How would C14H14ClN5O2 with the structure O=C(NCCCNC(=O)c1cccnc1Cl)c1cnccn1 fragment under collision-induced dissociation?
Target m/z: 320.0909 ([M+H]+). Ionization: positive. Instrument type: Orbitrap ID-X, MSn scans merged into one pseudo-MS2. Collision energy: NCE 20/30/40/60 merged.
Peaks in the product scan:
strong (>30%): 139.990 [C6H3ClNO+] 197.048 [C9H10ClN2O+] 164.082 [C8H10N3O+] 76.018 [C5H2N+] 112.039 [C5H6NO2+] 136.051 [C6H6N3O+]
medium (5-30%): 320.091 [C14H15ClN5O2+] 111.995 [C5H3ClN+] 97.040 [C4H5N2O+] 79.029 [C4H3N2+] 130.005 163.098 [C8H11N4+] 125.035 [C5H5N2O2+] 52.018 [C3H2N+] 107.024 [C5H3N2O+] 169.016 [C7H6ClN2O+] 84.984 302.080 [C14H13ClN5O+] 94.029
weak (<5%): 61.979
